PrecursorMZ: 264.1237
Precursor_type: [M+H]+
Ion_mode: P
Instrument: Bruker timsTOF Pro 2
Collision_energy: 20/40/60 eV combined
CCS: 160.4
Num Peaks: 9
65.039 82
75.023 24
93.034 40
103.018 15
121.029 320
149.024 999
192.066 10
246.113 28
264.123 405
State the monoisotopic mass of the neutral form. 263.1158
Assign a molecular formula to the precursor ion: C14H18NO4+
Label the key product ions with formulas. 149.024 C8H5O3+; 121.029 C7H5O2+; 65.039 C5H5+
Composition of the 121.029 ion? C7H5O2+
Loss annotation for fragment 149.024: C6H13NO
Anyone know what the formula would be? C14H17NO4
Total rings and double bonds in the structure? 7
What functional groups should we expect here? carboxylic acid, amide, benzene ring
What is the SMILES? CN(CC1CCOC1)C(=O)c1cccc(C(=O)O)c1
